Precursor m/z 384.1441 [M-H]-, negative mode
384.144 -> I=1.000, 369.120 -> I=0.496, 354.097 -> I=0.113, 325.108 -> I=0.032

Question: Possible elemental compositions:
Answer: C20H18F3N5 (-0.1 ppm), C15H32NO4PS2 (+0.9 ppm), C17H27F4NS2 (-1.9 ppm), C19H25F2NO3S (-2.5 ppm), C21H23NO6 (-3.0 ppm); 46 CHNOPSFCl formulas within 5 ppm
Question: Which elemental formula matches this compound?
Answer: C21H23NO6
Question: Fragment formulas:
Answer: 369.120 C20H19NO6-, 354.097 C19H16NO6-, 325.108 C19H17O5-
Question: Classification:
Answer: Tropones
Question: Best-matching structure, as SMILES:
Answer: c1(OC)c(O)cc2c(c1OC)-c1ccc(OC)c(=O)cc1C(NC(C)=O)CC2
Question: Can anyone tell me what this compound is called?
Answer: 3-Desmethylcolchicine
Question: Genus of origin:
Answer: Colchicum
Question: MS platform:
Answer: Orbitrap ID-X
Question: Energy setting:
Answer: NCE 20
